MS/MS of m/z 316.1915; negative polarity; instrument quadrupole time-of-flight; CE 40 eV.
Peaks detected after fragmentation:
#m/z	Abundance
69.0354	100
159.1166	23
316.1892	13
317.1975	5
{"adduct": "[M-H]-", "neutral_mass": "317.1991", "candidate_formulas": "C19H27NO3 (-1.0 ppm), C14H27F4NO2 (+3.1 ppm), C15H23N7O (+7.5 ppm); 13 CHNOPSFCl formulas within 10 ppm", "formula": "C19H27NO3", "fragments": "159.1166 C12H15-, 69.0354 C4H5O-", "groups": "amide, alcohol, benzene ring", "smiles": "C1(CNC(=O)C2(O)CCOCC2)(c2cccc(C)c2)CCCC1"}
